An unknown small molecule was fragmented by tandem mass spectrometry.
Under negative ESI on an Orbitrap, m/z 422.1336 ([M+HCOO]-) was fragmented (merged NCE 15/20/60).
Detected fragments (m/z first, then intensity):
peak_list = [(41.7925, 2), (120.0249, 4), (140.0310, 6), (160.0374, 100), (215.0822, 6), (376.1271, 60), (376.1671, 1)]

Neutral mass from [M+HCOO]-: 422.1336 - 44.9982 = 377.1354 Da.
Accurate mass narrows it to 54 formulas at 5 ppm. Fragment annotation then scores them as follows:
C19H18F3N3O2 +0.8 ppm, 98%
C12H18F3N9S -1.1 ppm, 98%
C14H16FN9O3 -1.6 ppm, 98%
Both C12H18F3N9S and C19H18F3N3O2 rationalize the MS/MS pattern to the same extent, and the correct formula is C19H18F3N3O2 (+0.8 ppm, RDBE 11).
Key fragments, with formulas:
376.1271 C19H17F3N3O2-, loss of formic acid from the adduct (CH2O2)
215.0822 C12H11N2O2-, loss of C8H8F3NO2
160.0374 C7H5F3N-, loss of C13H14N2O4
140.0310 C7H4F2N-, loss of C13H15FN2O4
120.0249 C7H3FN-, loss of C13H16F2N2O4
Annotated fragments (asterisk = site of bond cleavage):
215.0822 *C(=O)NCC1CC(=O)N(c2ccccc2)C1
160.0374 *Nc1ccccc1C(F)(F)F
The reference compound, c1(NC(=O)NCC2CC(=O)N(c3ccccc3)C2)ccccc1C(F)(F)F, has the formula C19H18F3N3O2.
Note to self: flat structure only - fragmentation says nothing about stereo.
